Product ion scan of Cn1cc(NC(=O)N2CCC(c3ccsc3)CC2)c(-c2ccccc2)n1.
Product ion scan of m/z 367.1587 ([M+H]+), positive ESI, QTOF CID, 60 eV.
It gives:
200.083=39 "C11H10N3O+"; 185.059=16 "C10H7N3O+"; 182.072=100 "C11H8N3+"; 167.049=36; 159.056=13; 157.068=13;
155.061=22 "C10H7N2+"; 145.076=17 "C9H9N2+"; 141.045=12 "C9H5N2+"; 132.045=21; 131.062=12; 130.066=7;
130.029=13; 128.050=8 "C9H6N+"; 104.050=14; 97.011=8 "C5H5S+"
